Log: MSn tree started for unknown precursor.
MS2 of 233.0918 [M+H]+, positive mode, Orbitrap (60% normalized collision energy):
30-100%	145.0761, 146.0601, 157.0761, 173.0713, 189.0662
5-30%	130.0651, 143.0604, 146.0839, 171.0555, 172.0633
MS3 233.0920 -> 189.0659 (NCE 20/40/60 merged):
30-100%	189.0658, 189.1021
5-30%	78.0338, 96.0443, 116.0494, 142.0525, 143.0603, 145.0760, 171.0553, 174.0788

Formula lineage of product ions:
C12H13N2O3+ -(C2H4O)-> C10H9N2O2+
Formula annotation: C12H12N2O3. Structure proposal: COc1ccccc1-n1ncc(C(=O)O)c1C.
